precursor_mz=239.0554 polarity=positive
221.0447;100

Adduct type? [M+H]+. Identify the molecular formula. C11H10O6. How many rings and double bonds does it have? 7. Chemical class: Benzenoids > Benzene and substituted derivatives > Benzoic acids and derivatives. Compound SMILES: COc1cc2c(c(O)c1C(=O)O)C(=O)OCC2. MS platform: Orbitrap ID-X. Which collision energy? 20% (normalized).
